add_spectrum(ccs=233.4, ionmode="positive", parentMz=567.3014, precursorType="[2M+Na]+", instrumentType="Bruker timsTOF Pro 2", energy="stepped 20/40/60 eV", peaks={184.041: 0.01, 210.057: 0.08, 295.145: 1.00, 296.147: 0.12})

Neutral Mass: 272.1558
Formula: C13H24N2O2S
Smiles: CC1CCN(C(=O)N2CCS(=O)C(C)(C)CC2)C1
